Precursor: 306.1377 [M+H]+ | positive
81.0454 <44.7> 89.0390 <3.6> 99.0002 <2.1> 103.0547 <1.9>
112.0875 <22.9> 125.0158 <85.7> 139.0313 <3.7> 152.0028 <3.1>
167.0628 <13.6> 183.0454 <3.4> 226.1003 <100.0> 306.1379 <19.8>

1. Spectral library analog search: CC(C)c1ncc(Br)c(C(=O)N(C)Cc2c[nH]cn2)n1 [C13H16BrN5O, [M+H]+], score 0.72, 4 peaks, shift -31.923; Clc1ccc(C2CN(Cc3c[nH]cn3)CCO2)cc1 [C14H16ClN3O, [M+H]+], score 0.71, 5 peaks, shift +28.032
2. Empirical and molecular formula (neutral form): C16H20ClN3O
3. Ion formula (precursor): C16H21ClN3O+
4. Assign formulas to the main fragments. 226.1003 C12H17ClNO+; 167.0628 C10H12Cl+; 125.0158 C7H6Cl+; 112.0875 C5H10N3+; 81.0454 C4H5N2+
5. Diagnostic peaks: 125.0158 = chlorobenzyl
6. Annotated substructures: amide; benzene ring; imidazole; aryl chloride
7. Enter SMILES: CC(C)C(C(=O)N(C)Cc1c[nH]cn1)c1cccc(Cl)c1
8. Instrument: Bruker timsTOF Pro 2
9. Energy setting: stepped 20/40/60 eV
10. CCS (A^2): 172.4
